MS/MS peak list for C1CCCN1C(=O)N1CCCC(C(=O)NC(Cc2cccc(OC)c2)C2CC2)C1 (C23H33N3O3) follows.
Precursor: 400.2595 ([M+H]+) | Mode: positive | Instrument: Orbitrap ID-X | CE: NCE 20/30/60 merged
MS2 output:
Less abundant (5-30%): [55.0540 [C4H7+]; 67.0539 [C5H7+]; 84.0804 [C5H10N+]; 86.0597 [C4H8NO+]; 91.0538 [C7H7+]; 112.0754 [C6H10NO+]; 137.0706 [C7H9N2O+]; 155.0812 [C7H11N2O2+]; 180.1131 [C9H14N3O+]; 201.0909 [C13H13O2+]; 329.1863 [C19H25N2O3+]; 400.2601 [C23H34N3O3+]]
Abundant (above 30% of base peak): [98.0597 [C5H8NO+]; 121.0645 [C8H9O+]; 175.1116 [C12H15O+]; 209.1284 [C11H17N2O2+]]
